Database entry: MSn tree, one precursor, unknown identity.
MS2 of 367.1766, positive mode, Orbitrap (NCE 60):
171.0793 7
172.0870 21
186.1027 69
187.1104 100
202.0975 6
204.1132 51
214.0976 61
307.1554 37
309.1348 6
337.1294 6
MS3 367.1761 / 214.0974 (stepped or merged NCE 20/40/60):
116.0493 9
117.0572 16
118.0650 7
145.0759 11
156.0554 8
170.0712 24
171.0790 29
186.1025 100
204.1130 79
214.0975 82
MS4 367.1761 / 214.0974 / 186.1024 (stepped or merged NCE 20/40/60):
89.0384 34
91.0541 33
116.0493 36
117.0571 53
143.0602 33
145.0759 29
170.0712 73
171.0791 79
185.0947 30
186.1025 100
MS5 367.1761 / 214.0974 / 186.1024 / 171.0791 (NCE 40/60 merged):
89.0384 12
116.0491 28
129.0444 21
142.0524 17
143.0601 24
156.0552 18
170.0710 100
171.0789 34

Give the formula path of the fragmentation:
C20H23N4O3+, minus C8H11NO2 gives C12H12N3O+, minus CO gives C11H12N3+, minus CH3 gives C10H9N3+
1. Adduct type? [M+H]+
2. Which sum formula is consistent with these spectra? C20H22N4O3
3. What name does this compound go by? N-(2,5-dimethoxyphenyl)-1,3-dimethyl-1,5,6,7-tetrahydrocyclopenta[b]pyrazolo[4,3-e]pyridine-4-carboxamide
4. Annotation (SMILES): COc1ccc(OC)c(NC(=O)c2c3c(nc4c2c(C)nn4C)CCC3)c1
